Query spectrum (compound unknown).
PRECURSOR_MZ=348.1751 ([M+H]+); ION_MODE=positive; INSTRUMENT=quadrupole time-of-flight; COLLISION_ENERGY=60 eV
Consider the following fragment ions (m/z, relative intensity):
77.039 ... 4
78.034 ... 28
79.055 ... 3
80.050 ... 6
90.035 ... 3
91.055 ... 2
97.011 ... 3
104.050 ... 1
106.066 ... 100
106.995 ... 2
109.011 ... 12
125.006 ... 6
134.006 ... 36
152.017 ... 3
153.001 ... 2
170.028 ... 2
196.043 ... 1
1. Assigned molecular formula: C18H25N3O2S
2. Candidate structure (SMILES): CC(NCc1ccccc1S(=O)(=O)NC(C)(C)C)c1ccccn1
3. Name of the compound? N-tert-butyl-2-({[1-(pyridin-2-yl)ethyl]amino}methyl)benzene-1-sulfonamide
